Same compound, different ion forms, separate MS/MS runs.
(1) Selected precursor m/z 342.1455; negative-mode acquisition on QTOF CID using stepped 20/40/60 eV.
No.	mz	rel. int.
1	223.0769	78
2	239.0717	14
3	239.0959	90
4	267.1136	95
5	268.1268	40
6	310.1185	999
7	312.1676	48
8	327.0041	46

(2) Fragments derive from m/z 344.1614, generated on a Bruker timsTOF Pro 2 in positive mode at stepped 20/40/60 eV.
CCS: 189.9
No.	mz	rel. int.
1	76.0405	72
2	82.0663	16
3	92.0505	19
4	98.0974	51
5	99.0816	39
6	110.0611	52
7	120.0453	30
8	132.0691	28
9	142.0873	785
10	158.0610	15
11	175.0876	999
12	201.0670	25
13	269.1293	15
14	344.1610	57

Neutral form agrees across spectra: 343.1528 from 342.1455 as [M-H]-, 343.1541 from 344.1614 as [M+H]+.
Formula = C18H21N3O4
Fragments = from the [M+H]+ precursor, 175.0876 C10H11N2O+, 142.0873 C7H12NO2+, 110.0611 C6H8NO+, 98.0974 C6H12N+, 76.0405 C2H6NO2+
Smiles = COC(=O)NC1(C(=O)Nc2cccc(-c3ncc(C)o3)c2)CCCC1
